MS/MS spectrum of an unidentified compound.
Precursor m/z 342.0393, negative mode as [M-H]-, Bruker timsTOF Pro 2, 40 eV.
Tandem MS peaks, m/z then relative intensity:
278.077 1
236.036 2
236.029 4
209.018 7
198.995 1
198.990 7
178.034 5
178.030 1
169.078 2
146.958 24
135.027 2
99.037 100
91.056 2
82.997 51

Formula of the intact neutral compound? C13H14FN3O3S2
Structure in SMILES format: Cc1[nH]nc(C(=O)NC2CC(C)S(=O)(=O)c3sccc32)c1F
